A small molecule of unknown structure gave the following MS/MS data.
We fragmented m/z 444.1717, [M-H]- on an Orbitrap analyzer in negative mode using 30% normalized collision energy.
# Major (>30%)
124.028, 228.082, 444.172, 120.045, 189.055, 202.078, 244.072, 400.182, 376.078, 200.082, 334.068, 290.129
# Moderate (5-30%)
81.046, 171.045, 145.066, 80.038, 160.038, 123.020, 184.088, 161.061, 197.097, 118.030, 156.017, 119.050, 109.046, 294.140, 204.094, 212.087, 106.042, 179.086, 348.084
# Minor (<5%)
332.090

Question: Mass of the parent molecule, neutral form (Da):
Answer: 445.1802
Question: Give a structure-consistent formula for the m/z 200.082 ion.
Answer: C11H10N3O-
Question: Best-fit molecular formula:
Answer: C26H24FN3O3
Question: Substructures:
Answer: carboxylic acid; tertiary amine; benzene ring; imidazole; aryl fluoride
Question: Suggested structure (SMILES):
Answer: O=C(O)c1cnc(CN(Cc2ccc(F)cc2)Cc2ccc(OCc3ccccc3)cc2)[nH]1
